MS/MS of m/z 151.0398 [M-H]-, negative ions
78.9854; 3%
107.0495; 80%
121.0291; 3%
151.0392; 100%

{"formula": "C8H8O3", "precursor_ion": "C8H7O3-", "fragments": "107.0495 C7H7O-", "class": "Benzenoids > Benzene and substituted derivatives", "np_class": "Shikimates and Phenylpropanoids > Phenylpropanoids (C6-C3)", "smiles": "O=C(O)C(O)c1ccccc1", "reported_from": "Pisolithus tinctorius, Pisolithus arhizus, Prunus zippeliana and others", "instrument": "Orbitrap ID-X", "collision_energy": "merged NCE 20/30/60"}
